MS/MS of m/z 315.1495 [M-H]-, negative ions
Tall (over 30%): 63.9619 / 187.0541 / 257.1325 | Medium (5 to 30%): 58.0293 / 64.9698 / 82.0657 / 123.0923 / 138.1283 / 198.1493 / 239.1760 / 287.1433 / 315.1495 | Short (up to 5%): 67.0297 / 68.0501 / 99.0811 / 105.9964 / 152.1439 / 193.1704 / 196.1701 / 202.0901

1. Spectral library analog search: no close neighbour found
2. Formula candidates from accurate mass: C13H24N4O3S (-0.4 ppm), C8H25ClN8OS (+2.3 ppm), C10H25FN4O4S (-4.0 ppm); 16 CHNOPSFCl formulas within 5 ppm
3. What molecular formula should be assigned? C13H24N4O3S
4. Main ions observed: 202.0901 C9H16NO2S-, 152.1439 C10H18N-, 138.1283 C9H16N-, 105.9964 C2H4NO2S-, 82.0657 C5H8N-, 67.0297 C3H3N2-, 64.9698 HO2S-, 63.9619 O2S-
5. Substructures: sulfonamide
6. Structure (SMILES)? S(=O)(=O)(NC1CCOC(C(CC)CC)C1)c1cn(C)nn1
7. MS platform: Orbitrap ID-X
8. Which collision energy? NCE 20/30/60 merged
